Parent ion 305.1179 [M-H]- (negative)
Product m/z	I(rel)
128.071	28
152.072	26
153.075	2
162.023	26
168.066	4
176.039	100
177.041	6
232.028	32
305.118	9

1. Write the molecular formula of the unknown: C12H22N2O5S
2. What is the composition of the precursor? C12H21N2O5S-
3. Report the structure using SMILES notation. CCN(CC)S(=O)(=O)CC(=O)N1CCCC(C(=O)O)C1
4. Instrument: Bruker timsTOF Pro 2
5. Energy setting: 20 eV
6. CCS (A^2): 190.1
